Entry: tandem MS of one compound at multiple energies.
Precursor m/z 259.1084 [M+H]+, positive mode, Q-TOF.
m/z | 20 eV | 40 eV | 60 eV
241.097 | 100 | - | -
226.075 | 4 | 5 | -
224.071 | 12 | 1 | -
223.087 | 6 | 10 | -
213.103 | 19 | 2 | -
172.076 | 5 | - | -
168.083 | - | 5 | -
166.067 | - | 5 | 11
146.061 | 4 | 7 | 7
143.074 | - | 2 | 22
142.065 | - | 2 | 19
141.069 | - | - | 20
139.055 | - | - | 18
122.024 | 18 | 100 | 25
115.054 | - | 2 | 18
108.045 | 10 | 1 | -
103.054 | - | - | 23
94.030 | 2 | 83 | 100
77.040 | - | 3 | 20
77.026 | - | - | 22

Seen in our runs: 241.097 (C14H13N2O2+) tops the low-energy scan, 94.030 (C5H4NO+) tops the high-energy scan.
Major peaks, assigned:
241.097 C14H13N2O2+, 224.071 C14H10NO2+, 223.087 C14H11N2O+, 213.103 C13H13N2O+, 122.024 C6H4NO2+, 103.054 C8H7+, 94.030 C5H4NO+, 77.040 C6H5+
Which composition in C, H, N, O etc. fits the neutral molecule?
C14H14N2O3
Tentative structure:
Cc1ccc(CO)cc1NC(=O)c1cc[nH]c(=O)c1
